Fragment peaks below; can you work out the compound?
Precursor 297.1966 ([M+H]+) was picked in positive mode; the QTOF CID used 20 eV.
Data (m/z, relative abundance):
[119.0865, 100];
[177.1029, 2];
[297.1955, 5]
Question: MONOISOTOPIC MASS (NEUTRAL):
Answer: 296.1889
Question: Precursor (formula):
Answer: C19H25N2O+
Question: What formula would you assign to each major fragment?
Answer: 119.0865 C9H11+
Question: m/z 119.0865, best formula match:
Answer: C9H11+
Question: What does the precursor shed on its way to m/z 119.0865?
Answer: C10H14N2O
Question: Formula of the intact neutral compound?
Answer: C19H24N2O
Question: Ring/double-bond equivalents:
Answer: 9
Question: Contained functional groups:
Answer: amide, secondary amine, benzene ring
Question: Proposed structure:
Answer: CC(=O)Nc1ccc(CCNCc2c(C)cccc2C)cc1
